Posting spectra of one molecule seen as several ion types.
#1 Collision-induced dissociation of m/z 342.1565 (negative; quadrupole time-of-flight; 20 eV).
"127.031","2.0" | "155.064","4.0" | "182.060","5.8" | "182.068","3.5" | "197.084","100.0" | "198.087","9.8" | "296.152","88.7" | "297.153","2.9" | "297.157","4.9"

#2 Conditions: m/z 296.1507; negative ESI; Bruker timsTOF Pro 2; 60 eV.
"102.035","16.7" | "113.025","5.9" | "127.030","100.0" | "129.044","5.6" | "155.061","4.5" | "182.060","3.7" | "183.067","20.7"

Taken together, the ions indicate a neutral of 297.1583 from 342.1565 as [M+HCOO]-; 297.1580 from 296.1507 as [M-H]-.
Question: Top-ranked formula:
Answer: C16H19N5O
Question: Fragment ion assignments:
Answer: from the [M-H]- precursor, 183.067 C10H7N4-, 155.061 C10H7N2-, 102.035 C7H4N-
Question: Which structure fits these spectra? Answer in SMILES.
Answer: n1nc(-c2cccc(C#N)c2)n(CC(=O)NCC(C)C)c1C
Question: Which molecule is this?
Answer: 2-[3-(3-cyanophenyl)-5-methyl-4H-1,2,4-triazol-4-yl]-N-(2-methylpropyl)acetamide
